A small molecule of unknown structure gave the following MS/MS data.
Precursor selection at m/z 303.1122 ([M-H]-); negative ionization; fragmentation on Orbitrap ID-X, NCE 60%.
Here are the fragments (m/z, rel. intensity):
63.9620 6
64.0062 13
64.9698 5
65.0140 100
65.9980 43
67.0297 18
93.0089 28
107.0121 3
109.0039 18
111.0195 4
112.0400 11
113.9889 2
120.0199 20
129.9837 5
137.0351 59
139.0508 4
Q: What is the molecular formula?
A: C11H20N4O4S
Q: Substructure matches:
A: ester, tertiary amine, sulfonamide, pyrazole
Q: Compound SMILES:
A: CCOC(=O)c1cn[nH]c1S(=O)(=O)NCCN(C)CC
